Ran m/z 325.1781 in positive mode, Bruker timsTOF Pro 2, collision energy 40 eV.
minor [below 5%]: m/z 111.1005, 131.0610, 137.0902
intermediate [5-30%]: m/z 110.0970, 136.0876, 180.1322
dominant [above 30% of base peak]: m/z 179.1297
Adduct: [M+H]+
Formula: C17H20N6O
Smiles: c1ccc(-c2noc(CN3CCCC(Cn4cncn4)C3)n2)cc1
